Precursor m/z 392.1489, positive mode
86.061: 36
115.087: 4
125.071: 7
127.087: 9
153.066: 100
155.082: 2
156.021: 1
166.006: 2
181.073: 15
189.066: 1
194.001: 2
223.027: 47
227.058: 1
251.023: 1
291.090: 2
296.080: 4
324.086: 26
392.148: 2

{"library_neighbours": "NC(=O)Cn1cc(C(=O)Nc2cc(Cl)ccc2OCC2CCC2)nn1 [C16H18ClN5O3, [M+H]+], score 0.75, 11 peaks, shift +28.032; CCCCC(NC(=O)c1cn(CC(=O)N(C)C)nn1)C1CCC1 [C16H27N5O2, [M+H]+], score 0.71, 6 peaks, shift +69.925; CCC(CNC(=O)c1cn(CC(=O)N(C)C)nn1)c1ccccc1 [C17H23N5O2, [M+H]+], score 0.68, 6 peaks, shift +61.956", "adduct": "[M+H]+", "candidate_formulas": "C18H22ClN5O3 (+1.3 ppm), C18H27ClFNO3S (+8.2 ppm), C23H22ClN3O (-9.0 ppm), C20H25NO5S (-9.5 ppm); 117 CHNOPSFCl formulas within 10 ppm", "formula": "C18H22ClN5O3", "smiles": "C(C(=O)N(C)C)n1cc(C(=O)Nc2cc(Cl)ccc2OCC2CCC2)nn1", "instrument": "Bruker timsTOF Pro 2", "collision_energy": "20 eV", "ccs": "198.9"}
